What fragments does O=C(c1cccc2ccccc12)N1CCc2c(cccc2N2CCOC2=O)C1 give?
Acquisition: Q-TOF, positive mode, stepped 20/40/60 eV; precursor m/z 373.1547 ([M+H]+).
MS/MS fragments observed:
BIG PEAKS [> 30 %]: 373.156 / 155.050 / 127.055
MID-SIZE PEAKS [5–30 %]: 202.087 / 158.097 / 143.074 / 130.066 / 115.055
SMALL PEAKS [≤ 5 %]: 245.091 / 129.069 / 117.065 / 116.062
